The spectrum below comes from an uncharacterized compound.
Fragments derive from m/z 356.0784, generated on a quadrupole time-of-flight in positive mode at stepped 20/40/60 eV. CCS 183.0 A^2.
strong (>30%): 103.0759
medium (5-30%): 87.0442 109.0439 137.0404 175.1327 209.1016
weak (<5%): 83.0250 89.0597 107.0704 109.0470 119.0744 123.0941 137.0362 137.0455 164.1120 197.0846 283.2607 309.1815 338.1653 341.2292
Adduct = [M+H]+
Formula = C13H16F3NO5S
Groups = ester, methoxy, sulfonamide, benzene ring, trifluoromethyl
Smiles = COC(=O)C(NS(=O)(=O)c1ccc(OC(F)(F)F)cc1)C(C)C
